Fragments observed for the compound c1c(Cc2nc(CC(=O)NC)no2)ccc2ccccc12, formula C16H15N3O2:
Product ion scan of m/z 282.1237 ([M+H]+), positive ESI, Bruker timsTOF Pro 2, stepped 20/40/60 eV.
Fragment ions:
{"mass_to_charge": [141.0709, 282.1251, 115.0555, 114.0671, 264.1137, 225.1027, 97.0404, 223.0869, 156.0814, 167.0737, 180.0811, 129.0707, 251.0821, 170.0976, 128.0628, 166.0661],
 "intensity": [100, 24, 21, 19, 16, 14, 5, 4, 4, 4, 3, 3, 3, 2, 2, 2]}
